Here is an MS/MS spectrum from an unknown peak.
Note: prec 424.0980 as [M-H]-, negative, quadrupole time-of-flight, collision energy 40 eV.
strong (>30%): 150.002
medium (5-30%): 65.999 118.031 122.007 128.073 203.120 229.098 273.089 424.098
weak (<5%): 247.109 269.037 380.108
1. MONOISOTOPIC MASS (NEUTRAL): 425.1045
2. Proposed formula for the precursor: C21H18N3O5S-
3. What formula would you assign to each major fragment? 273.089 C14H13N2O4-, 229.098 C13H13N2O2-, 150.002 C7H4NOS-
4. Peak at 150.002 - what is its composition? C7H4NOS-
5. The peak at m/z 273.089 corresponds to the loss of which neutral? C7H5NOS
6. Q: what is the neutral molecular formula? C21H19N3O5S
7. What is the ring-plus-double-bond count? 14
8. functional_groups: carboxylic acid, amide, benzene ring, piperidine, thiophene
9. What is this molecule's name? 1-{4-[5-(thiophen-2-yl)-1,3-oxazole-4-amido]benzoyl}piperidine-4-carboxylic acid
10. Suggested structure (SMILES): O=C(Nc1ccc(C(=O)N2CCC(C(=O)O)CC2)cc1)c1ncoc1-c1cccs1
